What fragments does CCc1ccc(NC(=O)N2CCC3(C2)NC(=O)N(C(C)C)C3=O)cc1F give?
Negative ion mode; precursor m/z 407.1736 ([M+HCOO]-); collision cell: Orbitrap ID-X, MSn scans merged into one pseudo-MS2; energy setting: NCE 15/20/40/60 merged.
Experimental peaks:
strong (>30%): 361.168 [C18H22FN4O3-] 196.109 [C9H14N3O2-] 153.067 [C7H9N2O2-]
medium (5-30%): 166.075 [C8H10N2O2-] 41.998 [CNO-] 40.019 [C2H2N-]
